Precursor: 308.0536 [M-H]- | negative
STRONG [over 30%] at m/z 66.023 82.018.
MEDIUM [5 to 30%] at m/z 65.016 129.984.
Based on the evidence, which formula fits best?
C13H15N3O2S2
MS2 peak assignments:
129.984 C3H2N2O2S-; 66.023 C3H2N2-; 65.016 C3HN2-
The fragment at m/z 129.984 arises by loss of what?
C10H12NS
Annotated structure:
CC1Sc2ccccc2N(S(=O)(=O)c2c[nH]cn2)C1C
Which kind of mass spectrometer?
Bruker timsTOF Pro 2
Which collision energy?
60 eV
CCS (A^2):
163.9
